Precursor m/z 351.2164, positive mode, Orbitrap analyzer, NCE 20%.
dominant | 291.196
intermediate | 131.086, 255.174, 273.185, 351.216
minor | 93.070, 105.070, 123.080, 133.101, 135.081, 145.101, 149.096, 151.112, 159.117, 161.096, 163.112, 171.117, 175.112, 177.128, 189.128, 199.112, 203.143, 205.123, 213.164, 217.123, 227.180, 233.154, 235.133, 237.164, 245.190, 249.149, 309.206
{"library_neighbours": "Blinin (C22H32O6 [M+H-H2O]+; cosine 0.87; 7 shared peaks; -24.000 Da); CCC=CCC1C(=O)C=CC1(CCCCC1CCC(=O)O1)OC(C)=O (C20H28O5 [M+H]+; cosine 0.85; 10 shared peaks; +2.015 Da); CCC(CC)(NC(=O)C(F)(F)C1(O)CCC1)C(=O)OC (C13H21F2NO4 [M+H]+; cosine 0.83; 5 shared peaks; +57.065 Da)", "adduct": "[M+H]+", "candidate_formulas": "C18H32F2O2S (0.0 ppm), C20H30O5 (-0.6 ppm), C16H26F4N4 (-0.7 ppm); 14 CHNOPSFCl formulas within 5 ppm", "formula": "C20H30O5", "precursor_ion": "C20H31O5+", "rdbe": "6", "class": "Fatty Acyls / Fatty acids and conjugates", "smiles": "CCC=CCC1=C(CCCCC(CCC(=O)O)OC(C)=O)CCC1=O"}
